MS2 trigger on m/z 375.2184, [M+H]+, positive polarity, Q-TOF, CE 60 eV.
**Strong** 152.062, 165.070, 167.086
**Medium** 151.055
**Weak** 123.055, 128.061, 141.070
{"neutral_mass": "374.2107", "precursor_ion": "C23H27N4O+", "fragments": "167.086 C13H11+, 165.070 C13H9+, 141.070 C11H9+", "formula": "C23H26N4O", "rdbe": "13", "groups": "amide, tertiary amine, benzene ring, piperazine, pyrazole", "smiles": "Cc1cc(C(=O)N2CCN(C(c3ccccc3)c3ccccc3)CC2)nn1C"}
